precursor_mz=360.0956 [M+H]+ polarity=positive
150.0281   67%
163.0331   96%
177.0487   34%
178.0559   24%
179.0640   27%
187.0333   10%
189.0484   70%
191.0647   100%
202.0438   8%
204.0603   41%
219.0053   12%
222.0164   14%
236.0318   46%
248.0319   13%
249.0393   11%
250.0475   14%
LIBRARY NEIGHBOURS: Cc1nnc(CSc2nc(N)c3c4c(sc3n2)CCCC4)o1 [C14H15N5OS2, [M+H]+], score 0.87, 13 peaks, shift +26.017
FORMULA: C16H17N5OS2
PRECURSOR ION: C16H18N5OS2+
FRAGMENTS: 236.0318 C10H10N3S2+, 191.0647 C10H11N2S+, 189.0484 C10H9N2S+
SMILES: Nc1nc(SCc2nnc(C3CC3)o2)nc2sc3c(c12)CCCC3
INSTRUMENT: Bruker timsTOF Pro 2
COLLISION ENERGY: 60 eV
CCS: 185.7
